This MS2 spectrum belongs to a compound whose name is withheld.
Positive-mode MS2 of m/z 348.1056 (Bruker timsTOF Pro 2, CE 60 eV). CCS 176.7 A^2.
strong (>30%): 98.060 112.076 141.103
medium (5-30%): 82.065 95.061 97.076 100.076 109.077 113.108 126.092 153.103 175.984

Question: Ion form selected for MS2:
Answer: [M+H]+
Question: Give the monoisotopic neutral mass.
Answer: 347.0973
Question: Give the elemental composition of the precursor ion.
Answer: C13H22N3O4S2+
Question: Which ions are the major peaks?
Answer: 175.984 C5H6NO2S2+, 141.103 C7H13N2O+, 113.108 C6H13N2+, 112.076 C6H10NO+, 98.060 C5H8NO+
Question: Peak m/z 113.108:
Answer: C6H13N2+
Question: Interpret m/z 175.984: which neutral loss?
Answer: C8H16N2O2
Question: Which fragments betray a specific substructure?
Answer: 100.076 = methylene-morpholinium
Question: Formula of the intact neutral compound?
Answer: C13H21N3O4S2
Question: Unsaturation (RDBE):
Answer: 5
Question: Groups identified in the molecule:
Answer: alcohol, tertiary amine, sulfonamide, piperazine, morpholine, thiazole
Question: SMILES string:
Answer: Cc1nc(C)c(S(=O)(=O)N2CCN3CCOCC3(CO)C2)s1
